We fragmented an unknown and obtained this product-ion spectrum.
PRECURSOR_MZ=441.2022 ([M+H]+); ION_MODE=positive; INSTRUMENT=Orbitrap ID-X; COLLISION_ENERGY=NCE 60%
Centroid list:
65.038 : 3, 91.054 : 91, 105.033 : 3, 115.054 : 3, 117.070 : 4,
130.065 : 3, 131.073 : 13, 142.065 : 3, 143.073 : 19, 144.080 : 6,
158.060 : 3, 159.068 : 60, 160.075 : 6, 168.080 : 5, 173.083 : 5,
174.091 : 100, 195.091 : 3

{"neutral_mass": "440.1961", "precursor_ion": "C25H25N6O2+", "diagnostic_ions": "130.065 = indolylmethyl (quinolinium), 91.054 = benzyl/tropylium", "formula": "C25H24N6O2", "smiles": "COc1ccc2[nH]cc(CCNC(=O)c3nnn(Cc4ccccc4)c3-n3cccc3)c2c1"}
